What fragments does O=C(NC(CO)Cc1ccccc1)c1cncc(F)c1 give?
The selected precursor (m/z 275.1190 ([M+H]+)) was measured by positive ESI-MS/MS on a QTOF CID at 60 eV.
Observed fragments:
dominant | 91.0543 [C7H7+]; 96.0245 [C5H3FN+]; 97.0321 [C5H4FN+]; 98.0402 [C5H5FN+]
intermediate | 71.0292; 76.0183 [C5H2N+]; 78.0338 [C5H4N+]; 111.0481; 115.0546 [C9H7+]; 117.0702 [C9H9+]; 141.0462 [C6H6FN2O+]; 165.0467 [C8H6FN2O+]
minor | 70.0213; 77.0383 [C6H5+]; 103.0542 [C8H7+]; 124.0199 [C6H3FNO+]
